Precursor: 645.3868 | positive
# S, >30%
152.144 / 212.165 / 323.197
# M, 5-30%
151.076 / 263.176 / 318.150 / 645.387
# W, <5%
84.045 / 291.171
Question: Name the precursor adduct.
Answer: [2M+H]+
Question: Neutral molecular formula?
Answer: C17H26N2O4
Question: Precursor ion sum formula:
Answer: C34H53N4O8+
Question: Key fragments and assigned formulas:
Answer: 323.197 C17H27N2O4+, 263.176 C15H23N2O2+, 212.165 C12H22NO2+, 152.144 C10H18N+, 151.076 C9H11O2+, 84.045 C4H6NO+
Question: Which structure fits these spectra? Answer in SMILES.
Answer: COC(=O)C1CC(C2CCCCC2)CN1C(=O)C1CCC(=O)N1
Question: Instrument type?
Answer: Bruker timsTOF Pro 2
Question: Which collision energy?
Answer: stepped 20/40/60 eV
Question: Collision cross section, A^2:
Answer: 249.3
